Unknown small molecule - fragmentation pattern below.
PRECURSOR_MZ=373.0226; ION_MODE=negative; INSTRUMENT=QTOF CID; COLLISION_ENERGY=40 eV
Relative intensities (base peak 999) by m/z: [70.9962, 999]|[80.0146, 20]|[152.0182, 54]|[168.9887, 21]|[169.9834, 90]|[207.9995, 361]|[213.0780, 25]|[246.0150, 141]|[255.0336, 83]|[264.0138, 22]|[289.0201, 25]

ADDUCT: [M-H]-
FORMULA: C15H13ClF2N2O3S
SMILES: Cc1nc(-c2ccc(Cl)cc2)sc1C(=O)NC(CC(F)F)C(=O)O
NAME: 2-{[2-(4-chlorophenyl)-4-methyl-1,3-thiazol-5-yl]formamido}-4,4-difluorobutanoic acid
